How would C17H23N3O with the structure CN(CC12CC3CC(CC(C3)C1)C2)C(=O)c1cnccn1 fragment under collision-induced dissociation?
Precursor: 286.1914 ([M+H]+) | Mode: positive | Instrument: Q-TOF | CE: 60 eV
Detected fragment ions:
30-100%: 77.0385	79.0542 [C6H7+]	81.0698 [C6H9+]	91.0545	93.0701 [C7H9+]	107.0858 [C8H11+] | 5-30%: 95.0855 [C7H11+]	105.0702
